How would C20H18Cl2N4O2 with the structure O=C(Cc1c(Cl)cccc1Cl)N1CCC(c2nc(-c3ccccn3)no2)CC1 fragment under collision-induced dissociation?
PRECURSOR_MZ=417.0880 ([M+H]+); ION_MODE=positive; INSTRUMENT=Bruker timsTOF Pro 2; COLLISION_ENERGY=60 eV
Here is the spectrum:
78.034 [4] 82.066 [3] 84.081 [8] 94.065 [4] 105.045 [2] 112.076 [5] 120.057 [16] 123.001 [4]
158.977 [100]
